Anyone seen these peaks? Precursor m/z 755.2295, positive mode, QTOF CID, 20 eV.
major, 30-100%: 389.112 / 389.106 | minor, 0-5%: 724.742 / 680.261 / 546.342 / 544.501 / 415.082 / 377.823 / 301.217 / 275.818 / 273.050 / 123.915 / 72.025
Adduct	[2M+Na]+
Formula	C18H20F2N2O2S
Smiles	O=C(CCc1ccc(OC(F)F)cc1)N1CCC(c2nccs2)CC1
